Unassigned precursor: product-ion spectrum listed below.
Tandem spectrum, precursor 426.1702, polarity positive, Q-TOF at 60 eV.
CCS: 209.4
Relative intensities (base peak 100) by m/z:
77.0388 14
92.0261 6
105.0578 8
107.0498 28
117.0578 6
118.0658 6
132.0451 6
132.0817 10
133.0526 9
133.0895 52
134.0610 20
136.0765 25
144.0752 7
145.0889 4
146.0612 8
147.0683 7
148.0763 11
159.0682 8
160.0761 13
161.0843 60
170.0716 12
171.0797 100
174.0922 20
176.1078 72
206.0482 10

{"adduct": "[M+H]+", "neutral_mass": "425.1619", "precursor_ion": "C22H25ClN5O2+", "fragments": "176.1078 C11H14NO+; 174.0922 C11H12NO+; 160.0761 C10H10NO+; 136.0765 C8H10NO+; 134.0610 C8H8NO+; 133.0895 C9H11N+; 107.0498 C7H7O+; 77.0388 C6H5+", "diagnostic_ions": "77.0388 = phenyl", "formula": "C22H24ClN5O2", "rdbe": "13", "groups": "amide, methoxy, aniline nitrogen, benzene ring, pyridine, pyrrolidine, pyrazole", "smiles": "COc1cccc(N2CCC(NC(=O)c3nc(-n4nc(C)cc4C)ccc3Cl)C2)c1", "name": "3-chloro-6-(3,5-dimethyl-1H-pyrazol-1-yl)-N-[1-(3-methoxyphenyl)pyrrolidin-3-yl]pyridine-2-carboxamide"}
